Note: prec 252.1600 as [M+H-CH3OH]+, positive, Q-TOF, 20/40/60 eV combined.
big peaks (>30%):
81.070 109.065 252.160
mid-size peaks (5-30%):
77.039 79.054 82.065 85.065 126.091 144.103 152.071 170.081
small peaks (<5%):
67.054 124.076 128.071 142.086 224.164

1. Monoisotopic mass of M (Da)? 283.1784
2. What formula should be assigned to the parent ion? C14H22NO3+
3. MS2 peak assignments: 109.065 C7H9O+; 81.070 C6H9+; 79.054 C6H7+
4. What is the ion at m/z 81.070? C6H9+
5. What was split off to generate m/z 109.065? C7H13NO2
6. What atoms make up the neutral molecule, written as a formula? C15H25NO4
7. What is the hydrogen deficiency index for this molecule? 4
8. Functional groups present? carboxylic acid, amide, methoxy, piperidine
9. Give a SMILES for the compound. COC1(C(=O)N2CCC(CC(=O)O)CC2)CCCCC1
10. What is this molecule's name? 2-[1-(1-methoxycyclohexanecarbonyl)piperidin-4-yl]acetic acid
